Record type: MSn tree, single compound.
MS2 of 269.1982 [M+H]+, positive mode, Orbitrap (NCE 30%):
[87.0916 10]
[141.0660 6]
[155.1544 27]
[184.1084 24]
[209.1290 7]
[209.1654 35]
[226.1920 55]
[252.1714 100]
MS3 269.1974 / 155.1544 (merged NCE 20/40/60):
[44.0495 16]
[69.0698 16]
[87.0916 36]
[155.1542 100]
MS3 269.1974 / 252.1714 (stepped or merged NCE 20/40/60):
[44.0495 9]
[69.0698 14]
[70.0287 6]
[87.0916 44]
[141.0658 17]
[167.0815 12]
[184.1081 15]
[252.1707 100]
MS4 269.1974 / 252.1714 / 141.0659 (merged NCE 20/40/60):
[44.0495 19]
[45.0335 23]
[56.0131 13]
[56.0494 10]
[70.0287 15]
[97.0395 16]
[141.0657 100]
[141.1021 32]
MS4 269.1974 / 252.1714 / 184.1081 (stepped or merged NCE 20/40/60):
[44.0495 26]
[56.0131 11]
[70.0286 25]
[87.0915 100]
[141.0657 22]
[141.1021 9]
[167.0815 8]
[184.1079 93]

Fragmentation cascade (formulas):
C13H25N4O2+, minus C4H6N2O2 gives C9H19N2+
C13H25N4O2+, minus H3N gives C13H22N3O2+, minus C7H13N gives C6H9N2O2+
C13H25N4O2+, minus H3N gives C13H22N3O2+, minus C5H8 gives C8H14N3O2+
formula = C13H24N4O2
smiles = NC(=O)NCCC(=O)N1CCN(C2CCCC2)CC1
